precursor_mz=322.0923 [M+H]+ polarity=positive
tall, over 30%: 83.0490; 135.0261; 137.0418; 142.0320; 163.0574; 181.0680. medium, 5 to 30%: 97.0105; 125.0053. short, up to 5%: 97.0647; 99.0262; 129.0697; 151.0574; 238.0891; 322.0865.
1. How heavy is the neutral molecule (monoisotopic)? 321.0857
2. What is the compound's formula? C16H19NO2S2
3. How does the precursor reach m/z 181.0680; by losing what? C6H7NOS
4. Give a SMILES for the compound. Cc1csc(C(=O)NC(c2cccs2)C2CCOCC2)c1
5. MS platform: Orbitrap ID-X
6. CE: NCE 20
